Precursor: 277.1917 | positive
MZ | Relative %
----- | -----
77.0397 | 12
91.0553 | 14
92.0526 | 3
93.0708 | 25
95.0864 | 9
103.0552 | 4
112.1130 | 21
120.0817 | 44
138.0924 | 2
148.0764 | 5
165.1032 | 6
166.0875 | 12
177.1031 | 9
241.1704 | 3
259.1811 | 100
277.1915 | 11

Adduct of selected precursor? [M+H]+
Theoretical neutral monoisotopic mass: 276.1838
Elemental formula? C16H24N2O2
Formula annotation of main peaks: 259.1811 C16H23N2O+; 177.1031 C10H13N2O+; 165.1032 C9H13N2O+; 120.0817 C8H10N+; 112.1130 C7H14N+; 95.0864 C7H11+; 93.0708 C7H9+; 91.0553 C7H7+
Which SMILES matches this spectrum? CC(C)c1cccc(C(=O)N2CCCC(C)(O)CC2)n1
Instrument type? Bruker timsTOF Pro 2
Energy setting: 20/40/60 eV combined
Collision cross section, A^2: 164.0
